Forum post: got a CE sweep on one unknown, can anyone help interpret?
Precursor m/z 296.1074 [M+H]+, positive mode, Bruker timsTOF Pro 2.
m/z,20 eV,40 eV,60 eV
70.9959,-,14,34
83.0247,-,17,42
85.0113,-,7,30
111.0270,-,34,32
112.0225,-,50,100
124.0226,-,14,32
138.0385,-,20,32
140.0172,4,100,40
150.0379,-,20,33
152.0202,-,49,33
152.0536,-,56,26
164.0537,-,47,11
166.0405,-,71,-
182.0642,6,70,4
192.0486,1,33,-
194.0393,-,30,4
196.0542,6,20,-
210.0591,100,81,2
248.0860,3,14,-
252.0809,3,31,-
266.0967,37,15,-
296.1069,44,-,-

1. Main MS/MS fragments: 266.0967 C12H16N3O2S+; 252.0809 C11H14N3O2S+; 248.0860 C12H14N3OS+; 196.0542 C8H10N3OS+; 194.0393 C8H8N3OS+; 182.0642 C9H12NOS+; 164.0537 C9H10NS+; 152.0536 C8H10NS+
2. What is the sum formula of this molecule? C13H17N3O3S
3. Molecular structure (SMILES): COCc1noc(-c2sc(C3CCCOC3)nc2C)n1
